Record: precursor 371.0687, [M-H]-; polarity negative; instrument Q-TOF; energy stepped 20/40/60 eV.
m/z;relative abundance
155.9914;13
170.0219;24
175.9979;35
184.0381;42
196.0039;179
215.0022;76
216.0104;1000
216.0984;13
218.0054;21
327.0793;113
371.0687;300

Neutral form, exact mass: 372.0755
Major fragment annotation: 327.0793 C15H14F3N2OS-; 215.0022 C9H4F3NS-; 196.0039 C9H4F2NS-
Interpret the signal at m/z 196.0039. C9H4F2NS-
Which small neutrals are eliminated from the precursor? CO2 (carbon dioxide) to 327.0793
Formula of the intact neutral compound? C16H15F3N2O3S
Give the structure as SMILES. Cc1c(C(=O)N2CCCC(C(=O)O)C2)sc2nc(C(F)(F)F)ccc12
Give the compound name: 1-[3-methyl-6-(trifluoromethyl)thieno[2,3-b]pyridine-2-carbonyl]piperidine-3-carboxylic acid
